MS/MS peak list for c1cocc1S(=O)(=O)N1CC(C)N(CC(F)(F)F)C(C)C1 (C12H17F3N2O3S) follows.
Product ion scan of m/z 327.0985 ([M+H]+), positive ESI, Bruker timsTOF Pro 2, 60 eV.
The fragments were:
{70.0662, 5} "C4H8N+",{82.0659, 3} "C5H8N+",{83.0125, 5},{84.0822, 2} "C5H10N+",{92.0315, 20} "C3H4F2N+",{106.0474, 48} "C4H6F2N+",{110.0222, 24} "C3H3F3N+",{112.0377, 8} "C3H5F3N+",{120.0630, 9} "C5H8F2N+",{124.0379, 3} "C4H5F3N+",{125.0453, 3},{126.0534, 100} "C4H7F3N+",{130.9807, 4} "C4H3O3S+",{138.0537, 5} "C5H7F3N+",{139.0482, 2},{140.0691, 16} "C5H9F3N+",{152.0689, 14} "C6H9F3N+",{153.0764, 3},{154.0848, 98} "C6H11F3N+",{181.0955, 7} "C7H12F3N2+"
